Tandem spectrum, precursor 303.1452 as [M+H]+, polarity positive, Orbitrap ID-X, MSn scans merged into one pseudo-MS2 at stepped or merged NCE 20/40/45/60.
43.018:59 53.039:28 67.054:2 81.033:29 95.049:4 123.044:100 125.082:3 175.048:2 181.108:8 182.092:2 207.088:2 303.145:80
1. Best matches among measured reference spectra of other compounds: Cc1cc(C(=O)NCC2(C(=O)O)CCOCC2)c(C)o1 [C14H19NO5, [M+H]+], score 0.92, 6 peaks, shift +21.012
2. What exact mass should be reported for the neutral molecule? 302.1379
3. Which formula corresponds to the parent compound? C15H18N4O3
4. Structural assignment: Cc1cc(C(=O)Nc2nn(C)c3c2CC(C)C(=O)N3)c(C)o1
